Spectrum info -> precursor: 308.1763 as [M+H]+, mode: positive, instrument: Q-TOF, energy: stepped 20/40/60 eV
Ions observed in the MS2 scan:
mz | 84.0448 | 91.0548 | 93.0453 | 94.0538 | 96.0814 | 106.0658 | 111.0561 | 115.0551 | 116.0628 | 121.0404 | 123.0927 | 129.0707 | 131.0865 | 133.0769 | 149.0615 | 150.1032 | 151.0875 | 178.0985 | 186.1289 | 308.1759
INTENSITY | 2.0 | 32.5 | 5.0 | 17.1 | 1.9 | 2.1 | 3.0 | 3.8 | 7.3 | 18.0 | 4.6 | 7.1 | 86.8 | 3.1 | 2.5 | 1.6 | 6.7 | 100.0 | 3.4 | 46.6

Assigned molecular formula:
C19H21N3O
SMILES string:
O=C(Cc1cncnc1)N(C1CC1)C1CCCc2ccccc21
